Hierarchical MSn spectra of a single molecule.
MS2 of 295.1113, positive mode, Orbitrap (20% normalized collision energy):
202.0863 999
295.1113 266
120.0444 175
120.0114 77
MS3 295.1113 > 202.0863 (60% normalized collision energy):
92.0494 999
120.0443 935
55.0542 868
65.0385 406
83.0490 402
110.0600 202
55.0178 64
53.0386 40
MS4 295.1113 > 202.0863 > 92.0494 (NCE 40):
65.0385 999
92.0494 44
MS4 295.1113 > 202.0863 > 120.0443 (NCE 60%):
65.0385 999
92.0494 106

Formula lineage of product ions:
C14H19N2O3S+ -(C2H7NOS)-> C12H12NO2+ -(C6H6O2)-> C6H6N+
C14H19N2O3S+ -(C2H7NOS)-> C12H12NO2+ -(C5H6O)-> C7H6NO+
Question: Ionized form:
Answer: [M+H]+
Question: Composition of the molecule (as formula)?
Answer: C14H18N2O3S
Question: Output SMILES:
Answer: CC1CC1C(=O)Nc1ccc(C(=O)N=S(C)(C)=O)cc1
